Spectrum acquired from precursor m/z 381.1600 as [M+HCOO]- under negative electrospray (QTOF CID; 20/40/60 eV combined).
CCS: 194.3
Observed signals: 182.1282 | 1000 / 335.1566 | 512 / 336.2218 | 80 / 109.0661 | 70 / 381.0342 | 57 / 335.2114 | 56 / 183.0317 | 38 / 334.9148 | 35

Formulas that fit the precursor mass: C16H24N4O2S (-0.6 ppm), C23H25Cl (-8.0 ppm), C19H20N4O2 (+9.4 ppm); 42 CHNOPSFCl formulas within 10 ppm
Which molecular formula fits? C16H24N4O2S
Which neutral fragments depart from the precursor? CH2O2 (formic acid from the adduct) to 335.1566
Sum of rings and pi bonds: 7
Any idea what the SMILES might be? O=C(CN1CCN(C(=O)NCCc2ccsc2)CC1)NC1CC1
